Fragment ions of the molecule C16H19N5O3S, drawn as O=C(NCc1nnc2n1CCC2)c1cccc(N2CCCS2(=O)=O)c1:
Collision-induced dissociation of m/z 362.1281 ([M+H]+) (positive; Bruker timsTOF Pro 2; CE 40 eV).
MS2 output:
- above 30% of base peak: 224.038 [C10H10NO3S+]
- 5-30%: 104.050 [C7H6N+], 122.072 [C6H8N3+], 132.045 [C8H6NO+], 196.044 [C9H10NO2S+], 226.037, 270.135 [C14H16N5O+], 362.129 [C16H20N5O3S+]
